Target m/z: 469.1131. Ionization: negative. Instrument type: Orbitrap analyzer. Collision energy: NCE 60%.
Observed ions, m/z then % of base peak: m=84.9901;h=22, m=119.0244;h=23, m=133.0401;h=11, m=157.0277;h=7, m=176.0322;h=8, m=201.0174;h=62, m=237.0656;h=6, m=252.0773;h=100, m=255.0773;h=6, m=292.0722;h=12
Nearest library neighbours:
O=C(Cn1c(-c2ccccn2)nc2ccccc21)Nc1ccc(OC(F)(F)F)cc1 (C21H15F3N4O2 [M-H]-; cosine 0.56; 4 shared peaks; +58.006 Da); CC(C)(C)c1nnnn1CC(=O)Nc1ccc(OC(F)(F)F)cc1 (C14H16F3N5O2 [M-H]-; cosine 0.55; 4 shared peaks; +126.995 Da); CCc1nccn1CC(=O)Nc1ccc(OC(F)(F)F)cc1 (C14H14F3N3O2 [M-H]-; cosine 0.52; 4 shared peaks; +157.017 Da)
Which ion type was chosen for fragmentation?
[M-H]-
Which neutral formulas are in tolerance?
C23H17F3N4O4 (+0.4 ppm), C21H28ClN2O4PS (+1.7 ppm), C12H29Cl2N6O7P (-1.8 ppm); 200 CHNOPSFCl formulas within 5 ppm
Best-fit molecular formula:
C23H17F3N4O4
The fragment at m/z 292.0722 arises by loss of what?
C7H6F3NO
What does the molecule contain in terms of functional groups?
amide; benzene ring; pyridine; pyrimidine; trifluoromethyl
Structure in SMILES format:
O=C(Cn1c(=O)n(Cc2ccccc2)c(=O)c2ncccc21)Nc1ccc(OC(F)(F)F)cc1
Compound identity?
2-{3-benzyl-2,4-dioxo-1H,2H,3H,4H-pyrido[3,2-d]pyrimidin-1-yl}-N-[4-(trifluoromethoxy)phenyl]acetamide
